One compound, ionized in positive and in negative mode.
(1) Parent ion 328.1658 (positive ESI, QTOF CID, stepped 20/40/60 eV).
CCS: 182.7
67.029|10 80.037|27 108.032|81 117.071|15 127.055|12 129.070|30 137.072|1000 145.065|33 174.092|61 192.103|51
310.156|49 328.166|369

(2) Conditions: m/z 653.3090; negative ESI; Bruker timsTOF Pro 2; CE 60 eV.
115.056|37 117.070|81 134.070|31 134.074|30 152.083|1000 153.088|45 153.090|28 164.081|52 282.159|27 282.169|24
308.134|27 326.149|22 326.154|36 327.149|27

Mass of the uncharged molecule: 327.1585 from 328.1658 as [M+H]+; 327.1581 from 653.3090 as [2M-H]-.
FORMULA	C18H21N3O3
FRAGMENTS	from the [2M-H]- precursor, 164.081 C8H10N3O-, 152.083 C7H10N3O-, 117.070 C9H9-, 115.056 C9H7-
NAME	rac-(3R,4R)-4-phenyl-1-(3-propyl-1H-pyrazole-5-carbonyl)pyrrolidine-3-carboxylic acid
SMILES	O=C(c1cc(CCC)n[nH]1)N1CC(C(=O)O)C(c2ccccc2)C1
